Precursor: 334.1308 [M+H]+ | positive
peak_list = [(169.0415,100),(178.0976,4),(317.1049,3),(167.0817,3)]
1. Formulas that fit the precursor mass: C17H20ClN3O2 (-2.6 ppm), C8H22ClFN7O2P (-3.0 ppm), C10H19F4N5OS (-3.4 ppm), C11H25Cl2N3O4 (+3.9 ppm), C10H20ClN9S (-4.7 ppm); 30 CHNOPSFCl formulas within 5 ppm
2. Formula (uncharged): C17H20ClN3O2
3. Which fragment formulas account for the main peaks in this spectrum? 178.0976 C9H12N3O+, 169.0415 C9H10ClO+
4. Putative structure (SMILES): C(NC(=O)c1cc(C2CC2)n(C)n1)c1ccc(Cl)cc1OCC
5. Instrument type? Orbitrap ID-X
6. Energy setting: NCE 20
